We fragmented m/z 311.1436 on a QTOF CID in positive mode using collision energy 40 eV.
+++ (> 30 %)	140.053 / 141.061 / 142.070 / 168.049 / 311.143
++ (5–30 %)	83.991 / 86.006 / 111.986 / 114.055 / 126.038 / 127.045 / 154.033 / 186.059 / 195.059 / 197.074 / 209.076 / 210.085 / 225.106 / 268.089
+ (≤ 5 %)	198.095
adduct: [M+H]+
formula: C15H22N2O3S
smiles: CC(CN(C(=O)c1cnc(C(C)(C)C)s1)C1CC1)C(=O)O
